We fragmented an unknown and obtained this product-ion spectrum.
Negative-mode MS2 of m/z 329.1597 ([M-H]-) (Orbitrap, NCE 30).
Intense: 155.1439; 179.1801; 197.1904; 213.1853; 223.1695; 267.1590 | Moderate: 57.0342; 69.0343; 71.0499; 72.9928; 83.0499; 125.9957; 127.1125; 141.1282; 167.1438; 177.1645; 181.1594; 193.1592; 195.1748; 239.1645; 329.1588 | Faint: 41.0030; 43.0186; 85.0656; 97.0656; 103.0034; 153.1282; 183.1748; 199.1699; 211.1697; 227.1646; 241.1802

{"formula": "C16H26O7", "smiles": "CCCCCCCCCCC1C(=O)OC(C(=O)O)C1(O)C(=O)O"}
